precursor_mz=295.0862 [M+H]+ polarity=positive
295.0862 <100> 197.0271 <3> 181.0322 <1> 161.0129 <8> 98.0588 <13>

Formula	C12H14N4O3S
Smiles	Cn1nncc1NS(=O)(=O)c1ccc2c(c1)CCCO2
Name	N-(1-methyl-1H-1,2,3-triazol-5-yl)-3,4-dihydro-2H-1-benzopyran-6-sulfonamide
Instrument	Orbitrap ID-X
Collision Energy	NCE 20%
